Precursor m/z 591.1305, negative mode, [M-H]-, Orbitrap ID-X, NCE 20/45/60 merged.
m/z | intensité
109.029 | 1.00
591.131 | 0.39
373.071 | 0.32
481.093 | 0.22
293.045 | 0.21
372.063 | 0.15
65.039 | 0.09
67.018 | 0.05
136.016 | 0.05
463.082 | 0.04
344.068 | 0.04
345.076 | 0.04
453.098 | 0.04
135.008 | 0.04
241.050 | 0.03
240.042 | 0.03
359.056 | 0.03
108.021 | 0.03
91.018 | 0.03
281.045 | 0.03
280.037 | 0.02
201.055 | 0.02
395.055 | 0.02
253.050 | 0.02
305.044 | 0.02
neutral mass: 592.1369
formula: C34H24O10
class: Phenylpropanoids and polyketides > 2-arylbenzofuran flavonoids
smiles: CC12CC(c3ccc(O)cc3O1)C13OC1(c1ccc(O)cc1O)Oc1cc(-c4cc5ccc(O)cc5o4)cc(O)c1C3C2=O
name: Mulberrofuran q
reported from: Morus alba, Morus mongolica
